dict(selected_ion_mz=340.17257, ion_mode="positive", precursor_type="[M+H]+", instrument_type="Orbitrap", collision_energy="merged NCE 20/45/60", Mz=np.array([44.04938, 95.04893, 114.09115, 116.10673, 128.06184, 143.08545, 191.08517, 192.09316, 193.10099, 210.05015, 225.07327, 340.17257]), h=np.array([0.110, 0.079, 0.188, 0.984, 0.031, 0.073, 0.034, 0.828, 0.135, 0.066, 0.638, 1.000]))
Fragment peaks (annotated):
225.07327 C15H13S+, 193.10099 C15H13+, 192.09316 C15H12+, 143.08545 C11H11+, 116.10673 C6H14NO+, 114.09115 C6H12NO+, 95.04893 C6H7O+, 44.04938 C2H6N+
Precursor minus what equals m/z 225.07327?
C6H13NO
What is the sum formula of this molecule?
C21H25NOS
How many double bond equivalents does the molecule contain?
10
Please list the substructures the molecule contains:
tertiary amine, thioether, benzene ring, piperidine
In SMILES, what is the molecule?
Cc1ccc2c(c1)C(OC1CCN(C)CC1)c1ccccc1CS2
